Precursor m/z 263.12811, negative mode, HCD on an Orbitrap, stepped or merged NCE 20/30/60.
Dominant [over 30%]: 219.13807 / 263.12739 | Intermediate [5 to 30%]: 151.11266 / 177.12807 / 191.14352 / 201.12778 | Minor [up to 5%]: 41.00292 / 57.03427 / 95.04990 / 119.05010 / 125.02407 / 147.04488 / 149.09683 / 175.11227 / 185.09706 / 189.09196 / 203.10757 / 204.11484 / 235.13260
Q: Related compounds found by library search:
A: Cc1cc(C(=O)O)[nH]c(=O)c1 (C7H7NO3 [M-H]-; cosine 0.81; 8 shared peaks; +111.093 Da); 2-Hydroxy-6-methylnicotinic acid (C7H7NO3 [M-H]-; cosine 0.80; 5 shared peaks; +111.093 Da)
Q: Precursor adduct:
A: [M-H]-
Q: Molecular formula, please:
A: C15H20O4
Q: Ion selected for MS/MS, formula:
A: C15H19O4-
Q: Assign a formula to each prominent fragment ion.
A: 219.13807 C14H19O2-; 201.12778 C14H17O-; 177.12807 C12H17O-
Q: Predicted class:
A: Prenol lipids / Terpene lactones
Q: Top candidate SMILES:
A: CC1=C2CC3OC3(C)CCC3OC3(C)CC2OC1=O
Q: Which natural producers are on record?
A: Vepris unifoliolata, Smyrnium olusatrum
